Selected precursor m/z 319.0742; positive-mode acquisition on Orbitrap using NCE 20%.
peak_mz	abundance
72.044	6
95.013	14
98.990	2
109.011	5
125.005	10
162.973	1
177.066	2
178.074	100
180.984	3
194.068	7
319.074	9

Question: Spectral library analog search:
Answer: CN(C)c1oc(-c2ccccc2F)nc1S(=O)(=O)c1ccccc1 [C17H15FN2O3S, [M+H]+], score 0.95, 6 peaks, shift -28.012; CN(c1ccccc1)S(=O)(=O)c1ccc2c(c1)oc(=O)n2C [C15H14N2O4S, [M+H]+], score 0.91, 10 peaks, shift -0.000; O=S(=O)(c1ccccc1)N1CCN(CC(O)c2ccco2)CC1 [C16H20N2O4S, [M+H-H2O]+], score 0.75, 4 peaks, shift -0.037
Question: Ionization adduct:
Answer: [M+H]+
Question: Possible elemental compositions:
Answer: C15H14N2O4S (-1.6 ppm), C9H17Cl2FN4O3 (+2.4 ppm), C10H17F2O7P (-3.4 ppm), C10H17F3N2O2S2 (-4.5 ppm), C7H13ClF2N6O4 (+4.5 ppm); 39 CHNOPSFCl formulas within 5 ppm
Question: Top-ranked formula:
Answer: C15H14N2O4S
Question: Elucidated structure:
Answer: CN(C)c1oc(-c2ccco2)nc1S(=O)(=O)c1ccccc1
